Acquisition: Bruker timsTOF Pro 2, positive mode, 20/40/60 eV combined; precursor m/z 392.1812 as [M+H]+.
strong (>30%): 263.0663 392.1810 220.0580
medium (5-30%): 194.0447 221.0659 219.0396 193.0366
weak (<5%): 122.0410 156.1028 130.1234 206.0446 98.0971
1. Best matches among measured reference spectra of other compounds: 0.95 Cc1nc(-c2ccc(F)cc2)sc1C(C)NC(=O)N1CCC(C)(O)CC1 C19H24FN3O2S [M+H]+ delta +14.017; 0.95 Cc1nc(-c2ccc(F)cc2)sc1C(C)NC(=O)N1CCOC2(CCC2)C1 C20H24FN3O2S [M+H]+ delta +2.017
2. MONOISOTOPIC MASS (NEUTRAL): 391.1730
3. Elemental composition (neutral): C20H26FN3O2S
4. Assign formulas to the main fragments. 263.0663 C13H12FN2OS+; 220.0580 C12H11FNS+; 219.0396 C11H8FN2S+; 194.0447 C10H9FNS+; 156.1028 C8H14NO2+
5. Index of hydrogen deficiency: 9
6. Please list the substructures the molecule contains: methoxy; urea; benzene ring; piperidine; thiazole; aryl fluoride
7. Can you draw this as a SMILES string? COCC1CCN(C(=O)NC(C)c2sc(-c3ccc(F)cc3)nc2C)CC1
